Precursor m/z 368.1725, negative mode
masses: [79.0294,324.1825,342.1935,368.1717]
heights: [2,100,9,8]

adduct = [M-H]-
formula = C19H23N5O3
name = 5-({4-[(4-ethylpiperazin-1-yl)methyl]phenyl}carbamoyl)pyrazine-2-carboxylic acid
smiles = CCN1CCN(Cc2ccc(NC(=O)c3cnc(C(=O)O)cn3)cc2)CC1
instrument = Bruker timsTOF Pro 2
collision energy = 20 eV
ccs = 223.5
